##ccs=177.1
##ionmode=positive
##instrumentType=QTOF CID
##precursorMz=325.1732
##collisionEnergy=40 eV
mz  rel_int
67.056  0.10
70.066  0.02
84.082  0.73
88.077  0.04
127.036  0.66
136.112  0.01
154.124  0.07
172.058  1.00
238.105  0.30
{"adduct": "[M+H]+", "formula": "C17H22F2N2O2", "smiles": "O=C(Cc1ccc(F)c(F)c1)NC1CCCC1N1CCC(O)C1", "name": "2-(3,4-difluorophenyl)-N-[(1R,2S)-2-(3-hydroxypyrrolidin-1-yl)cyclopentyl]acetamide"}
